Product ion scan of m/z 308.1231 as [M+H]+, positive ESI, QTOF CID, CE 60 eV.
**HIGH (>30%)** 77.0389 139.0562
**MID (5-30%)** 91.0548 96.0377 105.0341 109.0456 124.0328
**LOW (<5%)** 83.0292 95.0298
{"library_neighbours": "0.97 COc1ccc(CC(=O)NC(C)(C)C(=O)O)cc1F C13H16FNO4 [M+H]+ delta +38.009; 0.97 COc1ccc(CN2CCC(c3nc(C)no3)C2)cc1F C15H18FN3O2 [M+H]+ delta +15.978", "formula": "C15H18FN3OS", "fragments": "139.0562 C8H8FO+, 109.0456 C7H6F+, 105.0341 C7H5O+, 96.0377 C6H5F+, 77.0389 C6H5+", "diagnostic_ions": "109.0456 = fluorobenzyl; 91.0548 = benzyl/tropylium; 77.0389 = phenyl", "smiles": "COc1ccc(CSc2nnc3n2CCCCC3)cc1F"}
